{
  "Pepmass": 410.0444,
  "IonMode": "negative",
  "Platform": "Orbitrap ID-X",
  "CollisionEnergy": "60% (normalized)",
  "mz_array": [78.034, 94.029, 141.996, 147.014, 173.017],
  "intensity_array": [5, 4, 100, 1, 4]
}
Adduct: [M-H]-
Formula: C20H14FN3O2S2
Precursor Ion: C20H13FN3O2S2-
Smiles: O=S(=O)(Nc1ccccc1-c1csc(-c2ccccc2F)n1)c1cccnc1
